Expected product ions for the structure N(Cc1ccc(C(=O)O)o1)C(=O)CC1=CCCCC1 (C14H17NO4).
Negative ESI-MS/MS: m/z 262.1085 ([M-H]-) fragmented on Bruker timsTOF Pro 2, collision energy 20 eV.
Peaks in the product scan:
mz,intensity,formula
218.1194,100,C13H16NO2-
96.0457,58,C5H6NO-
138.0928,11,C8H12NO-
138.0563,7,C7H8NO2-
262.1091,3,C14H16NO4-
CCS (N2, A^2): 163.7
